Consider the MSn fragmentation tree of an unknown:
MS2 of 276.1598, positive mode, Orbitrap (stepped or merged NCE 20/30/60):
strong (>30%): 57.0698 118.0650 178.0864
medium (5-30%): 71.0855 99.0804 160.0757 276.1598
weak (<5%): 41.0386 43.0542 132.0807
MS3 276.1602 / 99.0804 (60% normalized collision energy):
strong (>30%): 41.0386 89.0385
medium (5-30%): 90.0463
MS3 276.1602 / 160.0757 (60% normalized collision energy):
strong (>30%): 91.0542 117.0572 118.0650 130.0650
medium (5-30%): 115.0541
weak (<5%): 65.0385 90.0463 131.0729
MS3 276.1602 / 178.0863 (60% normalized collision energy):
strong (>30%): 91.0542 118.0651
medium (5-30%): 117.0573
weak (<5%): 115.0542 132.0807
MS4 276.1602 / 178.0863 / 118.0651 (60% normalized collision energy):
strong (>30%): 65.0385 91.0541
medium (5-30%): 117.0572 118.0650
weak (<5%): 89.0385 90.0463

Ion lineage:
C16H22NO3+, minus C10H11NO2 gives C6H11O+
C16H22NO3+, minus C6H12O2 gives C10H10NO+
C16H22NO3+, minus C6H10O gives C10H12NO2+, minus C2H4O2 gives C8H8N+
- Precursor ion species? [M+H]+
- Anyone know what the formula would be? C16H21NO3
- Assigned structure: CC(C)(C)CC(=O)N1CC(CC(=O)O)c2ccccc21
